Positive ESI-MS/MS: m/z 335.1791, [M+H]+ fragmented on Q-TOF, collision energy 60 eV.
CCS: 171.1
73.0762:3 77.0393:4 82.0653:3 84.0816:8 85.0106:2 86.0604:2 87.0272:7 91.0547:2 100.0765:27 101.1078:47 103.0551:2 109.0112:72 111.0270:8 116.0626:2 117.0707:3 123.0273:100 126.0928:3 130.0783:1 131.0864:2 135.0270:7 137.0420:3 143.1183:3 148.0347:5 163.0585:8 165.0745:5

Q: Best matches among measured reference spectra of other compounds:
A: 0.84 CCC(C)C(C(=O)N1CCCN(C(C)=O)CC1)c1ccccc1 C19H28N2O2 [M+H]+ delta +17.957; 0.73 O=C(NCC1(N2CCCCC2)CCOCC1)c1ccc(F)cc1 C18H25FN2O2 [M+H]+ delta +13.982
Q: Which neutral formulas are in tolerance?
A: C18H26N2O2S (+1.0 ppm), C13H26F4N2OS (+4.9 ppm), C20H27ClO2 (+5.6 ppm), C16H25F3N2S (+8.3 ppm), C12H26ClF3N4O (-8.7 ppm); 39 CHNOPSFCl formulas within 10 ppm
Q: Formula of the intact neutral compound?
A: C18H26N2O2S
Q: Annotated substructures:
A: amide, thioether, benzene ring
Q: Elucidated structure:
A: CC(=O)N1CCCN(C(=O)C(Sc2ccccc2)C(C)C)CC1
Q: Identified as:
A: 1-(4-acetyl-1,4-diazepan-1-yl)-3-methyl-2-(phenylsulfanyl)butan-1-one
